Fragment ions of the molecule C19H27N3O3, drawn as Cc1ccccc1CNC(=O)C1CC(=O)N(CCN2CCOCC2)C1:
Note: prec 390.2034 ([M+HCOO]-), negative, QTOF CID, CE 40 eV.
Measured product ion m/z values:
> 30 %: 98.0254; 202.0873
5–30 %: 240.1355; 344.1960
≤ 5 %: 116.0529; 211.1086; 240.1404; 344.2136
CCS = 196.0
